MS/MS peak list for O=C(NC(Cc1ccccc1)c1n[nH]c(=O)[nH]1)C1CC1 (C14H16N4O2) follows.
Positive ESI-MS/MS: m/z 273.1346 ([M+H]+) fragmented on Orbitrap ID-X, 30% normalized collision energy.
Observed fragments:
41.039 3
69.033 60
86.060 10
120.081 18
145.076 14
146.060 3
171.055 3
188.082 100
205.109 18
206.093 13
